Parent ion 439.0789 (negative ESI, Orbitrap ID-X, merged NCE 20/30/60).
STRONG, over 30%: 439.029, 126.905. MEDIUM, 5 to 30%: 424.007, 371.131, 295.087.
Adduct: [M+Cl]-
Formula: C21H21FO5S
Class: Organic oxygen compounds > Organooxygen compounds > Carbohydrates and carbohydrate conjugates
Smiles: c1c(Cc2cc(C3OC(CO)C(O)C(O)C3O)ccc2F)sc2ccccc12
Name: Ipragliflozin
